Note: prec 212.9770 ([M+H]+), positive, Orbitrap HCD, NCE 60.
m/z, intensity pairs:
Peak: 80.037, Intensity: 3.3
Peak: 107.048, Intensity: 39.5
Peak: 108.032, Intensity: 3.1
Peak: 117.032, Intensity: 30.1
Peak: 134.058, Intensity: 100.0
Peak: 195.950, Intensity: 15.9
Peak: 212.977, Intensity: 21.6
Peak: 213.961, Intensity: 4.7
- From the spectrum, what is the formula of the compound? C6H5BrN4
- Which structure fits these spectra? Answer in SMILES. c1nc2nc[nH]c(N)c-2c1Br
